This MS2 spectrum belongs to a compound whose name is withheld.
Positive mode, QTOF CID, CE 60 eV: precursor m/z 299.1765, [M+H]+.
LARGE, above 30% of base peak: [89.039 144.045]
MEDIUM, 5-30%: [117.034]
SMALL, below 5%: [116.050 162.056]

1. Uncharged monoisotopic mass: 298.1681
2. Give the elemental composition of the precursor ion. C18H23N2O2+
3. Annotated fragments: 144.045 C9H6NO+
4. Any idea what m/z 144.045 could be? C9H6NO+
5. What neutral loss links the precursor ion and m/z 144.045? C9H17NO
6. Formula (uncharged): C18H22N2O2
7. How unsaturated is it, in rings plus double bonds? 9
8. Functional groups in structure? amide; benzene ring; pyridine
9. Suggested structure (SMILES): CC1CCCCC1N(C)C(=O)c1cc2ccccc2c(=O)[nH]1
